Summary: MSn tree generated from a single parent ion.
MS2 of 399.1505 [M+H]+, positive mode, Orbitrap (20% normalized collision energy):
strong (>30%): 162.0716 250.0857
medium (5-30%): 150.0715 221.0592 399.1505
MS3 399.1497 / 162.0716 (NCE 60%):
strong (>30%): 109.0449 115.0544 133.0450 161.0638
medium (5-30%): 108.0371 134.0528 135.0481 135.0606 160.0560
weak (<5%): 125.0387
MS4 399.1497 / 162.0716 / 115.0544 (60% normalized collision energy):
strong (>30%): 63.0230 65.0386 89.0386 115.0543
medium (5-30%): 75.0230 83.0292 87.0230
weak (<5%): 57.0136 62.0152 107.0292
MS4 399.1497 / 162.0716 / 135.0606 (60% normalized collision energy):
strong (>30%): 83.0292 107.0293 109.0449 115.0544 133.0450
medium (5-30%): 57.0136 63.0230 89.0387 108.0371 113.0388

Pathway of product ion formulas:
C20H20F5N2O+, minus C10H11F4NO gives C10H9FN+, minus CH2FN gives C9H7+
C20H20F5N2O+, minus C10H11F4NO gives C10H9FN+, minus CHN gives C9H8F+
What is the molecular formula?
C20H19F5N2O
Classification:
Indoles and derivatives / Tryptamines and derivatives
Best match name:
Idalopirdine
Which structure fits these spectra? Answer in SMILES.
Fc1ccc2c(CCNCc3cccc(OCC(F)(F)C(F)F)c3)c[nH]c2c1
